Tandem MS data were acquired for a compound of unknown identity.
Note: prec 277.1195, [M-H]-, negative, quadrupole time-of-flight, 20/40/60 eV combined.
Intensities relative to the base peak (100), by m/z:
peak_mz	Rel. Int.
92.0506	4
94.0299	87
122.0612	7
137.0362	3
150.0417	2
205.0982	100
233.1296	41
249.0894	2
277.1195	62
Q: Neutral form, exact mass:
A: 278.1267
Q: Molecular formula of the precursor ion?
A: C14H17N2O4-
Q: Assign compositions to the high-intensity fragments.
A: 233.1296 C13H17N2O2-, 205.0982 C11H13N2O2-, 122.0612 C7H8NO-, 94.0299 C5H4NO-, 92.0506 C6H6N-
Q: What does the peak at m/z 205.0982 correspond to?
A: C11H13N2O2-
Q: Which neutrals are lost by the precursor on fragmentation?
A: CO2 (carbon dioxide) to 233.1296
Q: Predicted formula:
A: C14H18N2O4
Q: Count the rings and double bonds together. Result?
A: 7
Q: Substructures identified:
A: carboxylic acid; amide; pyridine; piperidine
Q: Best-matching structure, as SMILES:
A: CCOc1ncccc1C(=O)N1CCCC(C(=O)O)C1
Q: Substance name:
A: 1-(2-ethoxypyridine-3-carbonyl)piperidine-3-carboxylic acid
